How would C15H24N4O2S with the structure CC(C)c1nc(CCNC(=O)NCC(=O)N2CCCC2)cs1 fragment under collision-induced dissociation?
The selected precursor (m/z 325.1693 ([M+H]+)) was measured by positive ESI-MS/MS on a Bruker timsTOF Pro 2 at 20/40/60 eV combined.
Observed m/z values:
m/z 72.081 y 0.22 annotation C4H10N+, m/z 85.011 y 0.05, m/z 129.103 y 1.00 annotation C6H13N2O+, m/z 138.038 y 0.10 annotation C7H8NS+, m/z 139.045 y 0.22 annotation C7H9NS+, m/z 154.069 y 0.46 annotation C8H12NS+
m/z 155.080 y 0.21, m/z 171.095 y 0.09 annotation C8H15N2S+, m/z 197.075 y 0.91 annotation C9H13N2OS+, m/z 199.072 y 0.06, m/z 254.097 y 0.09 annotation C11H16N3O2S+, m/z 325.170 y 0.06 annotation C15H25N4O2S+
Collision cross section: 178.7
